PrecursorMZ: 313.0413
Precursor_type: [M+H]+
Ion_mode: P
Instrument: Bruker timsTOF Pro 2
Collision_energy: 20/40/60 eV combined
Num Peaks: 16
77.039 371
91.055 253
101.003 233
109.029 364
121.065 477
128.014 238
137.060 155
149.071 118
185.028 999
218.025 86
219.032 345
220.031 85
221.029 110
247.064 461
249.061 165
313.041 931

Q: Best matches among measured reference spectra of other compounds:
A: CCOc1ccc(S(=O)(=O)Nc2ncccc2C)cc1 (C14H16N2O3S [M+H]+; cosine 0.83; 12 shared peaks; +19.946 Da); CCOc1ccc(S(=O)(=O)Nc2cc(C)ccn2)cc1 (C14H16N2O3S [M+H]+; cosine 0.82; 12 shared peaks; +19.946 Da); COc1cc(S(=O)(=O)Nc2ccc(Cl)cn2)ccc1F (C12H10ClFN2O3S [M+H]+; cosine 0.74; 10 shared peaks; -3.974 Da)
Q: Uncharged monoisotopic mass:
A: 312.0335
Q: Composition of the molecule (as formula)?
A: C13H13ClN2O3S
Q: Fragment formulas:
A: 220.031 C10H8N2O2S+; 185.028 C8H9O3S+; 121.065 C8H9O+; 91.055 C7H7+; 77.039 C6H5+
Q: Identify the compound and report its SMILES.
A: CCOc1ccc(S(=O)(=O)Nc2ccc(Cl)cn2)cc1
